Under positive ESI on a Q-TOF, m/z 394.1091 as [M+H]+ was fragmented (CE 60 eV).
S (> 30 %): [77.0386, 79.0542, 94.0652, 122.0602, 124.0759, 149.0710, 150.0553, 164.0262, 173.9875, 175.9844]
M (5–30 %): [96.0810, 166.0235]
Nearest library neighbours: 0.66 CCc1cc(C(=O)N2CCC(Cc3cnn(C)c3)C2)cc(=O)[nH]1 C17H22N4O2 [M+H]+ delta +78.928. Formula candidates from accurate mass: C15H22ClFN3O4P (-0.6 ppm), C19H21Cl2N3O2 (+1.9 ppm), C20H21F2NOS2 (-3.7 ppm), C10H25ClN5O5PS (+4.0 ppm), C23H17F2NOS (+4.9 ppm); 151 CHNOPSFCl formulas within 10 ppm. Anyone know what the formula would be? C19H21Cl2N3O2. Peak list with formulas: 173.9875 C7H6Cl2N+; 164.0262 C9H7ClN+; 150.0553 C8H8NO2+. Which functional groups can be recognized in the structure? amide, aniline nitrogen, benzene ring, aryl chloride. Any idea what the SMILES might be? O=C(c1noc2c1CCCC2)N1CCCN(c2ccc(Cl)c(Cl)c2)CC1.
